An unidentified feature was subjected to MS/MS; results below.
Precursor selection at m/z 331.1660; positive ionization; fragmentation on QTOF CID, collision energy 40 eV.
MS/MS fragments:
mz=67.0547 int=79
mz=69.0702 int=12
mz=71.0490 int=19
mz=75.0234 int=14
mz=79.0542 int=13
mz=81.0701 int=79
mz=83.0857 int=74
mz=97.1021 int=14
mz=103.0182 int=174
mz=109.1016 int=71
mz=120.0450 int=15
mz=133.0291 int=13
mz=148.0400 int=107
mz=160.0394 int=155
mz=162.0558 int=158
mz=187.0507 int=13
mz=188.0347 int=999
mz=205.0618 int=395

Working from [M+H]+: M = 331.1660 - 1.0073 = 330.1587 Da.
Got 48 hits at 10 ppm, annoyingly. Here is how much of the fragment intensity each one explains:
C9H24FN6O4P +2.0 ppm, 79%
C18H22N2O4 +2.3 ppm, 99%
C16H24F2N2OS +3.0 ppm, 81%
C13H23ClN6O2 +4.9 ppm, 80%
Result: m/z 162.0558 explained (C9H8NO2+, C18H22N2O4); not explained (C16H24F2N2OS).
Fragments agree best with C18H22N2O4, which has 9 rings plus double bonds and a +2.3 ppm error.
Fragment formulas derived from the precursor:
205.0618 C10H9N2O3+, loss of C8H14O
188.0347 C10H6NO3+, loss of C8H17NO
162.0558 C9H8NO2+, loss of C9H15NO2
160.0394 C9H6NO2+, loss of C9H17NO2
148.0400 C8H6NO2+, loss of C10H17NO2
103.0182 C7H3O+, loss of C11H20N2O3
83.0857 C6H11+, loss of C12H12N2O4
81.0701 C6H9+, loss of C12H14N2O4
67.0547 C5H7+, loss of C13H16N2O4
Substructure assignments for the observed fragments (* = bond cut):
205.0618 *NC(=O)c1ccc2c(c1)C(=O)N(C)C2=O
188.0347 *C(=O)c1ccc2c(c1)C(=O)N(C)C2=O
162.0558 *c1ccc2c(c1)C(=O)N(C)C2=O
160.0394 *c1ccc2c(c1)C(=O)N(C)C2=O
Annotation: C1COCCC1C(CC)NC(=O)c1ccc2c(c1)C(=O)N(C)C2=O, C18H22N2O4
